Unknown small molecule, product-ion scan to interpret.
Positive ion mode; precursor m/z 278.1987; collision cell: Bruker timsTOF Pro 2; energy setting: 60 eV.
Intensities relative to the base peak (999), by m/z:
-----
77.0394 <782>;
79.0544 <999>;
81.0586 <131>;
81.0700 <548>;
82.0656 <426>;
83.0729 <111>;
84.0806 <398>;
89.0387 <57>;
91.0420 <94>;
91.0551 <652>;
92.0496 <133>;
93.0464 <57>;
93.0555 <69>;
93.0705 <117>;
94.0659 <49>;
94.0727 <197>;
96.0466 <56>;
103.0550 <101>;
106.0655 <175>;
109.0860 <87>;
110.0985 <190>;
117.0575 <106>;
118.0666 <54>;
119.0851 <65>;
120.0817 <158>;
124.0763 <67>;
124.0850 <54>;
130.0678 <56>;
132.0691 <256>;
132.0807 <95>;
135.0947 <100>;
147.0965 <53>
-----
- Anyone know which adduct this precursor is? [M+H]+
- Identify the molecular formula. C14H23N5O
- Give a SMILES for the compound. CCc1c(C(=O)N2CC(N)C3(CCC3)C2)nnn1CC
